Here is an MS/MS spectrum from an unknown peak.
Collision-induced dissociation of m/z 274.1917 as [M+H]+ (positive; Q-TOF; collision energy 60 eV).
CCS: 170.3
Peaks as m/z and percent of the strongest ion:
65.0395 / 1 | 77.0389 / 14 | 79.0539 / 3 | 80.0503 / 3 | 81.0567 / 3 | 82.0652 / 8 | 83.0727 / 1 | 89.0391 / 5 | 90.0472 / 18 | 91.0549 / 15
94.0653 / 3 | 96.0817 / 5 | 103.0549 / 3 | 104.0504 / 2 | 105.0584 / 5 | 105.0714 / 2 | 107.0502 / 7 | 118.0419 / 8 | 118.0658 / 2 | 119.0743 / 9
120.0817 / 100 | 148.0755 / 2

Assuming [M+H]+, what neutral mass results? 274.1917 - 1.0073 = 273.1844 Da.
Neutral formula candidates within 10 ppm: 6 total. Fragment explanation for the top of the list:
C16H23N3O +1.1 ppm, 99%
C13H24FN3O2 -3.0 ppm, 24%
C14H28NO2P -4.9 ppm, 24%
C15H28ClNO -5.6 ppm, 10%
C9H20FN9 +6.8 ppm, 88%
The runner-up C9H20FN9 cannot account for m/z 107.0502, which C16H23N3O explains as C7H7O+.
Best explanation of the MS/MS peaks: C16H23N3O (+1.1 ppm, RDBE 7).
Taking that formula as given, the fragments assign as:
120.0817 C8H10N+, loss of C8H14N2O
119.0743 C8H9N+, loss of C8H15N2O
107.0502 C7H7O+, loss of C9H17N3
91.0549 C7H7+, loss of C9H17N3O; benzyl/tropylium
90.0472 C7H6+, loss of C9H18N3O
82.0652 C5H8N+, loss of C11H16N2O
77.0389 C6H5+, loss of C10H19N3O; phenyl
Which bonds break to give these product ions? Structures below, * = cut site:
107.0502 *C(=O)c1ccc(*)cc1
91.0549 *Cc1ccc(*)cc1
90.0472 *Cc1ccc(*)cc1
82.0652 *C1CCN(C)C1*
The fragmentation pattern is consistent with CNC(=O)c1ccc(CN2CC3CCN(C)C3C2)cc1, formula C16H23N3O.
